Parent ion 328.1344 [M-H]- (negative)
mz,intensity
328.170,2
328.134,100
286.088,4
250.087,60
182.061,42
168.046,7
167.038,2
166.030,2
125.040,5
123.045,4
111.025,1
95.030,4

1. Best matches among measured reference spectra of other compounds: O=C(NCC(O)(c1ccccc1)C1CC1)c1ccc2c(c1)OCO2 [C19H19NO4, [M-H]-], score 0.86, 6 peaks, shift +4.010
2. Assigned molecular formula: C19H20FNO3
3. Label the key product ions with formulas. 250.087 C16H12NO2-; 95.030 C6H4F-
4. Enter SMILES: COc1ccc(C(=O)NCC(O)(c2ccccc2)C2CC2)cc1F
5. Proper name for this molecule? N-(2-cyclopropyl-2-hydroxy-2-phenylethyl)-3-fluoro-4-methoxybenzamide
6. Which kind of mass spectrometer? Orbitrap ID-X
7. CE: NCE 20%
